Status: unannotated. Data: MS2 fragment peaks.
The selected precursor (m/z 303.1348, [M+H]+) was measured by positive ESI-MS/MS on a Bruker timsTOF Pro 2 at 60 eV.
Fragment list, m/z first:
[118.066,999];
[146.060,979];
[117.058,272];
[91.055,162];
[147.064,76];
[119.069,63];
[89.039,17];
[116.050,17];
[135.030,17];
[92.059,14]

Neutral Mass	302.1267
Precursor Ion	C16H19N2O4+
Fragments	146.060 C9H8NO+, 118.066 C8H8N+, 117.058 C8H7N+
Diagnostic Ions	91.055 = benzyl/tropylium
Formula	C16H18N2O4
Rdbe	9
Groups	carboxylic acid; amide; benzene ring; pyrrolidine
Smiles	CC(=O)N1CCc2cc(C(=O)N3CCC(C(=O)O)C3)ccc21
Name	1-(1-acetyl-2,3-dihydro-1H-indole-5-carbonyl)pyrrolidine-3-carboxylic acid
